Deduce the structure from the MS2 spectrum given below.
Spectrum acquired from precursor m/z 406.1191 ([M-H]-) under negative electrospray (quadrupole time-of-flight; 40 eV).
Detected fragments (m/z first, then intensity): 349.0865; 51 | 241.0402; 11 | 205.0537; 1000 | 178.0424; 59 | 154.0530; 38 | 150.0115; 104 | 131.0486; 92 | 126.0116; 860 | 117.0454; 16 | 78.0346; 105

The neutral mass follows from [M-H]- as 406.1191 + 1.0073 = 407.1264 Da.
Elemental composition C20H18ClN7O (+0.6 ppm, RDBE 15), picked from 161 formulas within 10 ppm.
Diagnostic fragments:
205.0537 C11H10ClN2-, loss of C9H7N5O
154.0530 C10H6N2-, loss of C10H11ClN5O
78.0346 C5H4N-, loss of C15H13ClN6O
Matched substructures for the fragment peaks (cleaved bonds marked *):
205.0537 *c1cnn(-c2cccc(Cl)c2)c1CC
The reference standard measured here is 1-(3-chlorophenyl)-5-ethyl-N-[3-(1-methyl-1H-1,2,3,4-tetrazol-5-yl)phenyl]-1H-pyrazole-4-carboxamide, C20H18ClN7O, CCc1c(C(=O)Nc2cccc(-c3nnnn3C)c2)cnn1-c1cccc(Cl)c1.
Similar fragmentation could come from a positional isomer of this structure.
